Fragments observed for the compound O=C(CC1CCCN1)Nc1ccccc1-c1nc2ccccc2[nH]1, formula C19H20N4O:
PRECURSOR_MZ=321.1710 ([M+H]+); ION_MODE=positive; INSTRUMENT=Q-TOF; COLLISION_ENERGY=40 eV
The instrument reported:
70.0658 <8> | 210.1029 <100> | 234.1027 <5>
CCS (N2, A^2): 182.6
